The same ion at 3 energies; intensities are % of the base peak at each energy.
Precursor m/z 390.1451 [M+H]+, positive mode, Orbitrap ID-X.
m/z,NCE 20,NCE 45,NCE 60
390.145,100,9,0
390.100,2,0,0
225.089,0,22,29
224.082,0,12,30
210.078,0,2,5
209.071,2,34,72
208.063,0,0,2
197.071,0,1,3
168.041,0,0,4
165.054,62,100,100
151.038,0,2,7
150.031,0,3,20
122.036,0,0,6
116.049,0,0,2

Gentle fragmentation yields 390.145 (C22H20N3O4+) as the main ion, while stronger fragmentation makes 165.054 (C9H9O3+) the main ion.
1. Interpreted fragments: 224.082 C13H10N3O+; 209.071 C13H9N2O+; 165.054 C9H9O3+
2. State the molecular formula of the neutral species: C22H19N3O4
3. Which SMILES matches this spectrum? c1cnc2nc(-c3ccc(CNC(=O)c4c(OC)cccc4OC)cc3)oc2c1
